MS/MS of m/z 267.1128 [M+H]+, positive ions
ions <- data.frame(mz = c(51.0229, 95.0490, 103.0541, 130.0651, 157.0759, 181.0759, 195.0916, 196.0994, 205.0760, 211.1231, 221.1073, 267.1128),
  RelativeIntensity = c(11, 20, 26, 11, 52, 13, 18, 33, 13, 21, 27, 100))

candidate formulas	C16H14N2O2 (0.0 ppm), C8H15F5N2O2 (+0.6 ppm), C8H18N4O4S (+2.4 ppm); 12 CHNOPSFCl formulas within 5 ppm
formula	C16H14N2O2
precursor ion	C16H15N2O2+
fragments	221.1073 C15H13N2+, 157.0759 C10H9N2+, 95.0490 C6H7O+
groups	phenol; benzene ring
smiles	Cc1cc2ncc(-c3ccc(O)c(O)c3)nc2cc1C
name	Tyrphostin AG1433
instrument	Orbitrap ID-X, MSn scans merged into one pseudo-MS2
collision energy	stepped or merged NCE 20/40/60
